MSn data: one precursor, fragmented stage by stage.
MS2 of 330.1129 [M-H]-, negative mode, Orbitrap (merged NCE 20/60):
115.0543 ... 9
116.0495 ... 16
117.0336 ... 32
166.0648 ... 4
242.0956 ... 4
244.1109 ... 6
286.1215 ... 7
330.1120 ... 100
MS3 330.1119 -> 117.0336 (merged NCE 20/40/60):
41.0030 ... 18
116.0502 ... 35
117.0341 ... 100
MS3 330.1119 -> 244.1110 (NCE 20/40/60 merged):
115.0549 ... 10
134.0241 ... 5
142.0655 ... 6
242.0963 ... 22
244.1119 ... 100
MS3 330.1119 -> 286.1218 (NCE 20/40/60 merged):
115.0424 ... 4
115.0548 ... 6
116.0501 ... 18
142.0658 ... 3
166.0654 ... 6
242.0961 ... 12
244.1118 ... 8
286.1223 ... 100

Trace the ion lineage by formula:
C21H16NO3- -(CO2)-> C20H16NO-
Which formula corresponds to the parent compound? C21H17NO3. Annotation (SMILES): O=C1CC(c2ccccc2)Cc2[nH]c(=O)c(-c3ccccc3)c(O)c21.
